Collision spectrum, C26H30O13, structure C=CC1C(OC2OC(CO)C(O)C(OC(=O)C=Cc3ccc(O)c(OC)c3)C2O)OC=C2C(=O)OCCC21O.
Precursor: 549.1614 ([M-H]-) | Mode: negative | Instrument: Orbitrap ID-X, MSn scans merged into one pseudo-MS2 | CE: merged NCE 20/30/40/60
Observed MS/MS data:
Dominant [>30%]: m/z 68.9981 [C3HO2-] 132.0216 [C8H4O2-] 134.0372 [C8H6O2-] 141.0192 [C6H5O4-] 160.0164 [C9H4O3-] 175.0398 [C10H7O3-]
Intermediate [5-30%]: m/z 41.0031 [C2HO-] 89.0396 [C7H5-] 174.0319 [C10H6O3-] 193.0500 [C10H9O4-] 202.0266 [C11H6O4-] 217.0498 [C12H9O4-]
Minor [<5%]: m/z 97.0294 [C5H5O2-] 117.0345 [C8H5O-] 145.0294 [C9H5O2-] 149.0606 [C9H9O2-]
